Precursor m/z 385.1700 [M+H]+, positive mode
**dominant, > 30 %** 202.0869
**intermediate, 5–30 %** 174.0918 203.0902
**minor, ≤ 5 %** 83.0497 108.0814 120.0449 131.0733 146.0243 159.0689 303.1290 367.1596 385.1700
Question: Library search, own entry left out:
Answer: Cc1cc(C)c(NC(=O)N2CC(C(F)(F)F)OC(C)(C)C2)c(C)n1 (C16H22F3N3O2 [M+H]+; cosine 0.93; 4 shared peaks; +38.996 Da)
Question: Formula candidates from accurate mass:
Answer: C20H24N4O2S (+1.9 ppm), C11H25ClN8O5 (-2.4 ppm), C22H25ClN2O2 (+5.9 ppm), C13H21FN10OS (+5.9 ppm), C19H23F3N2O3 (-8.7 ppm); 99 CHNOPSFCl formulas within 10 ppm
Question: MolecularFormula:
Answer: C20H24N4O2S
Question: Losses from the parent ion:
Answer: H2O (water) to 367.1596
Question: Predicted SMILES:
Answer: CC1CC1C(=O)Nc1cccc(C(=O)Nc2ncc(C3CCNCC3)s2)c1
Question: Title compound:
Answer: 3-(2-methylcyclopropaneamido)-N-[5-(piperidin-4-yl)-1,3-thiazol-2-yl]benzamide
Question: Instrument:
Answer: Bruker timsTOF Pro 2
Question: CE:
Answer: 40 eV
Question: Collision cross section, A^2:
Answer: 188.3
